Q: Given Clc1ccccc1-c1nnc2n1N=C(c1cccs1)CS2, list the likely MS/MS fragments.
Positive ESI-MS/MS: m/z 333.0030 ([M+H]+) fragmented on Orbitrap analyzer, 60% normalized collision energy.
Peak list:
138.0103  100 | 224.0045  40 C9H7ClN3S+ | 137.0025  30 | 87.0009  29 | 58.9949  19 | 194.9778  17 C8H4ClN2S+ | 59.9901  16 | 180.0323  13 C8H7ClN3+ | 57.9871  10 C2H2S+ | 110.0057  7 C5H4NS+ | 130.0398  7 | 43.0291  7
